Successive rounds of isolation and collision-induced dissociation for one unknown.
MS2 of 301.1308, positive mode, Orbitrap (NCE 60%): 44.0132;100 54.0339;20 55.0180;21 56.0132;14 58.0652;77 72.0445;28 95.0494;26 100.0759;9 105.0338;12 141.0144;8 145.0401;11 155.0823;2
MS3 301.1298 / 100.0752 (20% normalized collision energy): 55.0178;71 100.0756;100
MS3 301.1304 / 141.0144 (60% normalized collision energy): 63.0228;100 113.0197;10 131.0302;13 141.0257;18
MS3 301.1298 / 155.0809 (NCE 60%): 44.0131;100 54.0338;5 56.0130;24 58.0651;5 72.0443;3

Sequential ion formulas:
C15H17N4O3+, minus C10H7N3O2 gives C5H10NO+
C15H17N4O3+, minus C8H6N2O gives C7H11N2O2+
ADDUCT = [M+H]+
FORMULA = C15H16N4O3
SMILES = CCNC(=O)C1CN(C(=O)c2nnc(-c3ccccc3)o2)C1
